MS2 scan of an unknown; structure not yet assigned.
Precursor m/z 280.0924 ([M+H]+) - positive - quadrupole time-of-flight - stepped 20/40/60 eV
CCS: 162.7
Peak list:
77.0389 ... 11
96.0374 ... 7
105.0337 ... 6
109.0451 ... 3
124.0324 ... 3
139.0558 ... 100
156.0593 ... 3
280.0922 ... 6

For [M+H]+ the neutral molecule weighs 280.0924 - 1.0073 = 279.0851.
Accurate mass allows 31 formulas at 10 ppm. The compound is C13H14FN3OS (+3.4 ppm, 8 rings plus double bonds).
Top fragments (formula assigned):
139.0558 C8H8FO+, loss of C5H7N3S
105.0337 C7H5O+, loss of C6H10FN3S
96.0374 C6H5F+, loss of C7H10N3OS
77.0389 C6H5+, loss of C7H10FN3OS; phenyl
Observed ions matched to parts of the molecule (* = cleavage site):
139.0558 *Cc1ccc(OC)c(F)c1
105.0337 *c1ccc(OC)c(*)c1
96.0374 *c1ccc(*)c(F)c1
The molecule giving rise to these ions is c1(C)cc(N)nc(SCc2ccc(OC)c(F)c2)n1 (C13H14FN3OS).
